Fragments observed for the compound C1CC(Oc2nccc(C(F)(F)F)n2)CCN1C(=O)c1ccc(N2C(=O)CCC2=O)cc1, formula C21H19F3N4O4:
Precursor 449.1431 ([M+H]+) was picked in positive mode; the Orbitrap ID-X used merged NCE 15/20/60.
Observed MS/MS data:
+++ (over 30%): 202.0498 [C11H8NO3+], 285.1245
++ (5 to 30%): 132.0440 [C8H6NO+], 449.1443 [C21H20F3N4O4+]
+ (up to 5%): 120.0440 [C7H6NO+], 174.0547 [C10H8NO2+]
